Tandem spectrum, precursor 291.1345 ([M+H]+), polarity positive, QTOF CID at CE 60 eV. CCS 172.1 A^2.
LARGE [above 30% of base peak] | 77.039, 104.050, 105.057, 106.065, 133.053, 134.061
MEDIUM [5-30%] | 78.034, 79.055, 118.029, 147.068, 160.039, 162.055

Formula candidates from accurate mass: C8H18N8O2S (-0.4 ppm), C7H20ClFN6O3 (+1.0 ppm), C15H18N2O4 (+2.0 ppm), C8H15F5N6 (-2.1 ppm); 28 CHNOPSFCl formulas within 10 ppm. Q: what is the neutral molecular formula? C15H18N2O4. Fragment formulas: 162.055 C9H8NO2+; 134.061 C8H8NO+; 133.053 C8H7NO+; 106.065 C7H8N+; 105.057 C7H7N+; 104.050 C7H6N+; 79.055 C6H7+; 78.034 C5H4N+. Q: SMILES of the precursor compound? COC1CC(CO)N(C(=O)c2cc3nc(C)ccc3o2)C1.
